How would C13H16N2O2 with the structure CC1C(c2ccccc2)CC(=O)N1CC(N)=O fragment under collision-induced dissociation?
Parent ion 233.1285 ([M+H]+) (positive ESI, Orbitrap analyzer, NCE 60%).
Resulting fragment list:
[56.0493 ... 62 "C3H6N+" / 91.0540 ... 41 "C7H7+" / 105.0697 ... 14 "C8H9+" / 117.0697 ... 37 "C9H9+" / 128.0620 ... 14 "C10H8+" / 129.0698 ... 16 "C10H9+" / 131.0855 ... 100 "C10H11+" / 141.0699 ... 21 "C11H9+" / 143.0855 ... 17 "C11H11+" / 144.0570 ... 15 "C10H8O+" / 145.0648 ... 10 "C10H9O+" / 159.0806 ... 39 "C11H11O+"]
